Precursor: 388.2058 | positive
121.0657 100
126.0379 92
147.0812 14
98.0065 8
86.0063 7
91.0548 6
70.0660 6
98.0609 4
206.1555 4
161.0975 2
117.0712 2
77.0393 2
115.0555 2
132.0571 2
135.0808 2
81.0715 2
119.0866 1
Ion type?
[M+H]+
Anyone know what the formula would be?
C21H29N3O2S
Diagnostic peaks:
91.0548 = benzyl/tropylium; 77.0393 = phenyl
Functional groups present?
amide, methoxy, secondary amine, benzene ring, thiazole
Any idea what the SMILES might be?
c1cnc(C(C)(C)NCC(=O)N2CCCCCC2c2ccc(OC)cc2)s1
Instrument:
Bruker timsTOF Pro 2
CE:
60 eV
CCS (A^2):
192.0
